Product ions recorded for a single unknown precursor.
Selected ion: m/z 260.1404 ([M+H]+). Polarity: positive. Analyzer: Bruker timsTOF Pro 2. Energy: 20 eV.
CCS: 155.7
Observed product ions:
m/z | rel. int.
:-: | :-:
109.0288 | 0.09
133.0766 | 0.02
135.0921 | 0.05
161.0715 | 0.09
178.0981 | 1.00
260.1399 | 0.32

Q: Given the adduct [M+H]+, what is the neutral mass? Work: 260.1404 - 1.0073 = 259.1331 Da.
14 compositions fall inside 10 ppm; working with C14H17N3O2 (+4.0 ppm; RDBE 8).
Assign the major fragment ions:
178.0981 C9H12N3O+, loss of C5H6O
161.0715 C9H9N2O+, loss of C5H9NO
135.0921 C8H11N2+, loss of C6H7NO2
109.0288 C6H5O2+, loss of C8H13N3
Matched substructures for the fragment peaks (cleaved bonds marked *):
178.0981 *C(=O)N1CCCC(c2ccn[nH]2)C1
135.0921 *CCCC(C*)c1ccn[nH]1
109.0288 *C(=O)c1occc1C
Identified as Cc1ccoc1C(=O)N1CCCC(c2ccn[nH]2)C1 (molecular formula C14H17N3O2).
